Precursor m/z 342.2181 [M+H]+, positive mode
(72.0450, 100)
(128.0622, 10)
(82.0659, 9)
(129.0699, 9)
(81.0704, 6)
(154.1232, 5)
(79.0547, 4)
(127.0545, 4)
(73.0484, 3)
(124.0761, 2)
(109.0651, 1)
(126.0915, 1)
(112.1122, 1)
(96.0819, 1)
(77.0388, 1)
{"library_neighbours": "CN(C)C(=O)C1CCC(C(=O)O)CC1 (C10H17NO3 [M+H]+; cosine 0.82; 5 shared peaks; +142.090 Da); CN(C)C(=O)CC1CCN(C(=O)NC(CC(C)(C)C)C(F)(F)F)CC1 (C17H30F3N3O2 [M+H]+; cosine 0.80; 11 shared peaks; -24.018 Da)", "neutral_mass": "341.2103", "formula": "C20H27N3O2", "fragments": "128.0622 C10H8+, 82.0659 C5H8N+, 72.0450 C3H6NO+", "groups": "amide; urea; benzene ring; piperidine", "smiles": "N(C)(C)C(=O)CC1CCN(C(=O)NC2C3Cc4ccccc4C32)CC1", "instrument": "Bruker timsTOF Pro 2", "collision_energy": "60 eV", "ccs": "187.2"}
